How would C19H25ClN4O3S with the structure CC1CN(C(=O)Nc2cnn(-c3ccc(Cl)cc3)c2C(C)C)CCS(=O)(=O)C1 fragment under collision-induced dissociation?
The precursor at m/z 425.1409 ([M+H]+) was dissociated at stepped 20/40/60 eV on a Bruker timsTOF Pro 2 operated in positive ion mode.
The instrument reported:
dominant:
262.075 [C13H13ClN3O+],425.142 [C19H26ClN4O3S+]
intermediate:
164.075 [C6H14NO2S+],169.076 [C11H9N2+],220.028 [C10H7ClN3O+]
minor:
135.051,158.048,177.023,184.100,185.059,219.069,227.106
